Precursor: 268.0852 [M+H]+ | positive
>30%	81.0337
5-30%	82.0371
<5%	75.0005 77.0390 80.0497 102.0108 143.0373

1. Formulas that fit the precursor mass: C7H11F2N5O4 (0.0 ppm), C5H13F4N5OS (+0.9 ppm), C12H14ClN3O2 (+1.8 ppm), C8H15FN3O4P (-1.9 ppm), C8H7F2N9 (-5.0 ppm); 22 CHNOPSFCl formulas within 10 ppm
2. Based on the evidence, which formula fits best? C12H14ClN3O2
3. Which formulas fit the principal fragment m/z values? 81.0337 C5H5O+
4. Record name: 2-(4-chloro-3,5-dimethyl-1H-pyrazol-1-yl)-N-[(furan-2-yl)methyl]acetamide
5. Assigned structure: Cc1nn(CC(=O)NCc2ccco2)c(C)c1Cl
6. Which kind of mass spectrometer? Bruker timsTOF Pro 2
7. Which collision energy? 60 eV
8. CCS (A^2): 161.7
